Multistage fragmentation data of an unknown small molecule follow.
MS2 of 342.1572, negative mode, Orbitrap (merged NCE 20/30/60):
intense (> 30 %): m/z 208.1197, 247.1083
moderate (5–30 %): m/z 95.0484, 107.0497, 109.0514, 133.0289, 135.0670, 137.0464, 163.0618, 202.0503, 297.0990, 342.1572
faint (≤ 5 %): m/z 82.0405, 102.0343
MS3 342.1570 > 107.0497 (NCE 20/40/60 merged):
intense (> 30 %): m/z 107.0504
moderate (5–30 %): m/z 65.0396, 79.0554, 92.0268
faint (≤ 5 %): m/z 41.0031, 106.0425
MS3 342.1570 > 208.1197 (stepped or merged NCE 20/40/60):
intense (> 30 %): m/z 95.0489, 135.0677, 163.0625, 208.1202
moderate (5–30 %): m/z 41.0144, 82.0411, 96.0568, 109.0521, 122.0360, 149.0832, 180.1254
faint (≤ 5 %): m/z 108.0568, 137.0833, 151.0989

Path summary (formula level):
C17H20N5O3- -(C10H13N5O2)-> C7H7O-
C17H20N5O3- -(C8H6O2)-> C9H14N5O-
ADDUCT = [M-H]-
FORMULA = C17H21N5O3
SMILES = Cc1nnc2n1CC(C(=O)N(C)C)N(C(=O)Cc1cccc(O)c1)C2
